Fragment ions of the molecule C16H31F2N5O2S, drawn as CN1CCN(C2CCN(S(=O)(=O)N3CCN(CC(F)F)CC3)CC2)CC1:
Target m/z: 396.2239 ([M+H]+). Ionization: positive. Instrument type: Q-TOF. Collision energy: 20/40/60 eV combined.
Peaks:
mz,intensity
97.0761,2
98.0841,16
99.0919,12
101.1077,6
106.0466,8
120.0623,5
129.0826,3
147.0732,19
149.0889,46
163.0540,12
182.1655,7
189.0696,2
213.0506,32
246.1274,41
248.1245,3
396.2248,100
